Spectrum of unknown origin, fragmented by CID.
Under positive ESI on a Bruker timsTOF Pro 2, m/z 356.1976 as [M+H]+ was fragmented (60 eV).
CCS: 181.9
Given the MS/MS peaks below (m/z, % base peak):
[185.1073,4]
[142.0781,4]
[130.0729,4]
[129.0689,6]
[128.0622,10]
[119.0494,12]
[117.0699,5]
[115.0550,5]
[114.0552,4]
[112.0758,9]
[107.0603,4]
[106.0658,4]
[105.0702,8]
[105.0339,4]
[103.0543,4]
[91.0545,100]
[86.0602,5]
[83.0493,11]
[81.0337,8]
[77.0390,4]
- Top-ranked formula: C20H25N3O3
- What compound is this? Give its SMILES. C12(CCOC1)COCCN2C(=O)c1ccc(Cn2nc(C)cc2C)cc1
